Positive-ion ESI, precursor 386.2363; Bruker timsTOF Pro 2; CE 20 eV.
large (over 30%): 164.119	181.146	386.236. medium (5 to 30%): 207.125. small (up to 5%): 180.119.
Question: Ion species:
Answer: [M+H]+
Question: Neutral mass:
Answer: 385.2278
Question: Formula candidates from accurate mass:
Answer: C20H35NO4S (+0.9 ppm), C21H28FN5O (+3.2 ppm), C17H34ClF2N3O2 (-4.5 ppm); 42 CHNOPSFCl formulas within 10 ppm
Question: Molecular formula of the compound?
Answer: C21H28FN5O
Question: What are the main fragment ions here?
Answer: 207.125 C10H15N4O+
Question: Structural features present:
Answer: urea, benzene ring, piperidine, pyrazole, aryl fluoride
Question: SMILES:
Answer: Cn1cc(N2CCCC(NC(=O)NC3(Cc4cccc(F)c4)CCC3)C2)cn1
Question: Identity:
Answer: 3-{1-[(3-fluorophenyl)methyl]cyclobutyl}-1-[1-(1-methyl-1H-pyrazol-4-yl)piperidin-3-yl]urea
